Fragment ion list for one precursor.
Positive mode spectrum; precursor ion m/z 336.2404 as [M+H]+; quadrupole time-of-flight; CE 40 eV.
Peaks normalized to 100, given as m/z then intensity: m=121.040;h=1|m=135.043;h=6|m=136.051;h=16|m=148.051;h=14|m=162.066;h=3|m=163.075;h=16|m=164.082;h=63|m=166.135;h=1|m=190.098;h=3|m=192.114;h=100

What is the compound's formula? C17H29N5O2. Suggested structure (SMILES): CCC(C)NC(=O)C(C)NC(=O)Nc1ccc(N(CC)CC)nc1. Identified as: N-(butan-2-yl)-2-({[6-(diethylamino)pyridin-3-yl]carbamoyl}amino)propanamide.
